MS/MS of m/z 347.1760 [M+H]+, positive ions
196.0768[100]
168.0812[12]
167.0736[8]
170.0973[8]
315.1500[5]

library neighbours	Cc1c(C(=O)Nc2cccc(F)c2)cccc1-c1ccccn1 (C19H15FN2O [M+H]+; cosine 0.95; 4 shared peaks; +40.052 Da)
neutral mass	346.1681
formula	C22H22N2O2
smiles	c1ccc(C(=O)Nc2cccc(C(C)OC)c2)c(C)c1-c1ccccn1
instrument	Bruker timsTOF Pro 2
collision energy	40 eV
ccs	176.5
